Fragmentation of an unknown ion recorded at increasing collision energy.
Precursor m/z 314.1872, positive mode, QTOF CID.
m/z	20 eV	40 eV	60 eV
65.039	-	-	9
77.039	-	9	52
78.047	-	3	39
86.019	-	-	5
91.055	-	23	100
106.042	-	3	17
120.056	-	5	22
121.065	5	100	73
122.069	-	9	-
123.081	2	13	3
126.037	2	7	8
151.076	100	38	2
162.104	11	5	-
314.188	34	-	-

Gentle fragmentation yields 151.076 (C9H11O2+) as the main ion, while stronger fragmentation makes 91.055 (C7H7+) the main ion.
Adduct	[M+H]+
Fragments	162.104 C9H12N3+; 151.076 C9H11O2+; 123.081 C8H11O+; 121.065 C8H9O+; 120.056 C6H6N3+; 106.042 C5H4N3+; 91.055 C7H7+; 78.047 C6H6+
Formula	C18H23N3O2
Smiles	c1ccnc(N2CCCC2)c1NCc1cc(OC)ccc1OC
